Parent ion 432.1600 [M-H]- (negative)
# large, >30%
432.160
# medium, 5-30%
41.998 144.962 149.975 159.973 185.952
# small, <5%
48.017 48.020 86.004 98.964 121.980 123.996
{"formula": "C23H29Cl2N3O", "fragments": "185.952 C7H2Cl2NO-; 159.973 C6H4Cl2N-; 149.975 C7HClNO-; 144.962 C6H3Cl2-; 41.998 CNO-", "diagnostic_ions": "41.998 = cyanate", "smiles": "CCCCN1CCC(N(Cc2ccccc2)C(=O)Nc2ccc(Cl)c(Cl)c2)CC1", "name": "NAcM-OPT", "instrument": "Orbitrap ID-X, MSn scans merged into one pseudo-MS2", "collision_energy": "merged NCE 20/30/40/60"}
